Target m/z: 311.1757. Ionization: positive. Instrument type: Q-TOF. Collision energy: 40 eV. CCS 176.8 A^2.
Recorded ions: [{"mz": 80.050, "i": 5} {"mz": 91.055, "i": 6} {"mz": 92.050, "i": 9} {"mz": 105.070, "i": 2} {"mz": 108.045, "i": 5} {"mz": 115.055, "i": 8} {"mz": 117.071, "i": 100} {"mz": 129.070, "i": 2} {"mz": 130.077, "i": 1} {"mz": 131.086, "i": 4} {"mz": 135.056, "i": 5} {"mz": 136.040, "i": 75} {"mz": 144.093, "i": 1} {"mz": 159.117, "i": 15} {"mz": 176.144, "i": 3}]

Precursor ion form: [M+H]+. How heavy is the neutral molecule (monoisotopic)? 310.1681. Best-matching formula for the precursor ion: C19H23N2O2+. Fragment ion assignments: 159.117 C12H15+; 136.040 C7H6NO2+; 117.071 C9H9+. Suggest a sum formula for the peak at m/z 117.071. C9H9+. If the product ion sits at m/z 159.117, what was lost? C7H8N2O2. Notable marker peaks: 91.055 = benzyl/tropylium. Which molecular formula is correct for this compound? C19H22N2O2. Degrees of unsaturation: 10. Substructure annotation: amide, benzene ring, pyridine. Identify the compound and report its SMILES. c1c(C)[nH]cc(C(=O)N2CCc3ccccc3C2CCC)c1=O.
